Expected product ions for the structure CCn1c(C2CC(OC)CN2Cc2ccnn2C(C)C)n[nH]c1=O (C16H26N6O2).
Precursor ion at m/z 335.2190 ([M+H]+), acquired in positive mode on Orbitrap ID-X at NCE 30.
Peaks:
strong (>30%): 123.0916 81.0446
medium (5-30%): 222.1604 180.1133
weak (<5%): 99.0552
